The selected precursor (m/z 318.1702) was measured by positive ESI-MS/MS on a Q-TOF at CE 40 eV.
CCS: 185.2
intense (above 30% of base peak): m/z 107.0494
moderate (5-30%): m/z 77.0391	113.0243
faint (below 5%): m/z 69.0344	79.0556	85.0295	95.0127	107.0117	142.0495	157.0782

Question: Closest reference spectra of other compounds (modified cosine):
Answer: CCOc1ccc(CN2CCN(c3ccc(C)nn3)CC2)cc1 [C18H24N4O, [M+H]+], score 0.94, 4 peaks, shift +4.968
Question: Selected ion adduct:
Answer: [M+H]+
Question: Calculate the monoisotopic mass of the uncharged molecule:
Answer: 317.1627
Question: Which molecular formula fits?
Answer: C18H23NO4
Question: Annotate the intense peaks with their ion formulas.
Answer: 113.0243 C5H5O3+; 107.0494 C7H7O+; 77.0391 C6H5+
Question: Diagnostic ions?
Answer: 107.0494 = hydroxybenzyl; 77.0391 = phenyl
Question: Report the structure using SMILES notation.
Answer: O=C(O)C1(C(=O)NCc2ccc(OC3CCCCC3)cc2)CC1
